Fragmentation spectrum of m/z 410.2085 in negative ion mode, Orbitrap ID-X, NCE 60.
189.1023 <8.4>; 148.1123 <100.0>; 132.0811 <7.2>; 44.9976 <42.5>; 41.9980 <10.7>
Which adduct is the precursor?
[M+HCOO]-
Neutral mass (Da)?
365.2103
Best-fit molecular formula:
C22H27N3O2
Any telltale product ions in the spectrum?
41.9980 = cyanate
What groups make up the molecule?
lactam; urea; benzene ring
Assigned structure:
CC(C)(C)c1ccc(NC(=O)NCC2CC(=O)N(c3ccccc3)C2)cc1
